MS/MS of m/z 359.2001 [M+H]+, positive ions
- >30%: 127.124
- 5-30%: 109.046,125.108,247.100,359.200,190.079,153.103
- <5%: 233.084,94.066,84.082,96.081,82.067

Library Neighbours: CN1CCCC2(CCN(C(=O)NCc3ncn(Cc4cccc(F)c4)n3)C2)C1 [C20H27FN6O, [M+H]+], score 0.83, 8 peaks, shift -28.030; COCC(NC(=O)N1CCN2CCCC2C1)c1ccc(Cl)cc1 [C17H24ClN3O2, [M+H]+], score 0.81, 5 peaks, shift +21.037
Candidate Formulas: C16H32ClFO5 (+1.7 ppm), C18H23FN6O (+3.0 ppm), C16H33F2O2PS (+5.9 ppm), C16H33Cl2FN2O (-7.2 ppm), C20H26N2O4 (+10.0 ppm); 51 CHNOPSFCl formulas within 10 ppm
Formula: C18H23FN6O
Smiles: CN1CC2CN(C(=O)NCc3ncn(Cc4cccc(F)c4)n3)CC2C1
Instrument: Bruker timsTOF Pro 2
Collision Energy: 40 eV
Ccs: 182.6
